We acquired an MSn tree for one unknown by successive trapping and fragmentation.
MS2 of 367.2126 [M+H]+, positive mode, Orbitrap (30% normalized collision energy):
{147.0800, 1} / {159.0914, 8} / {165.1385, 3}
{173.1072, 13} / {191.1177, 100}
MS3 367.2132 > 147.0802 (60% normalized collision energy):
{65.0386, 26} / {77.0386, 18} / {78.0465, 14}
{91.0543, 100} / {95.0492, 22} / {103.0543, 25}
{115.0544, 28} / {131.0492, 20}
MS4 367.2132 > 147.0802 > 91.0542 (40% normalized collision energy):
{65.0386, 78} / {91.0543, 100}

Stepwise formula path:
C21H27N4O2+ -(C11H16N4O)-> C10H11O+ -(C3H4O)-> C7H7+
Q: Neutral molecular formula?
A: C21H26N4O2
Q: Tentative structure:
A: Cn1cc(C(=O)NCCC2C(=O)Nc3ccccc32)c(C2CCCCC2)n1
